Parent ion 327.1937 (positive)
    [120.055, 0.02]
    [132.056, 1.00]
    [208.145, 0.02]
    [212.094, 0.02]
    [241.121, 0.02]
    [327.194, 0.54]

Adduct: [M+H]+
Neutral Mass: 326.1855
Formula: C17H22N6O
Fragments: 132.056 C7H6N3+
Smiles: CC(C)n1nccc1C1OCCC1NCc1cnc2cnccn12
Instrument: Bruker timsTOF Pro 2
Collision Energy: 20 eV
Ccs: 172.5
